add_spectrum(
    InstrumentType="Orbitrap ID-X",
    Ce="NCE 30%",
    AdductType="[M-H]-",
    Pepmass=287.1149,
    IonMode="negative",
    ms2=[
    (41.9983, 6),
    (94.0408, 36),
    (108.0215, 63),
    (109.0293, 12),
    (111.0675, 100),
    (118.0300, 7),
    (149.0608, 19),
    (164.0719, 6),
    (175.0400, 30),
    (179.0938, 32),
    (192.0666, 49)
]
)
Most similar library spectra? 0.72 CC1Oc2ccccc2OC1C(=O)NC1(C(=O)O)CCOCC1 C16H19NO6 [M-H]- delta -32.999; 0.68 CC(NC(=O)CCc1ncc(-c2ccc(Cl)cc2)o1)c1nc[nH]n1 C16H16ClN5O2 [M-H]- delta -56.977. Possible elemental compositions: C14H16N4O3 (-0.2 ppm), C10H21FO8 (+0.5 ppm), C13H24Cl2F2 (-0.5 ppm), C8H17N8O2P (+3.4 ppm), C13H20O7 (+4.4 ppm); 15 CHNOPSFCl formulas within 5 ppm. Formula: C14H16N4O3. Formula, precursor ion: C14H15N4O3-. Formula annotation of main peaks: 192.0666 C10H10NO3-; 179.0938 C8H11N4O-; 175.0400 C10H7O3-; 149.0608 C9H9O2-; 111.0675 C4H7N4-; 109.0293 C6H5O2-; 108.0215 C6H4O2-; 94.0408 C4H4N3-. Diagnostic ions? 41.9983 = cyanate. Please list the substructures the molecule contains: amide; benzene ring. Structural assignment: CC(NC(=O)C1Oc2ccccc2OC1C)c1ncn[nH]1.
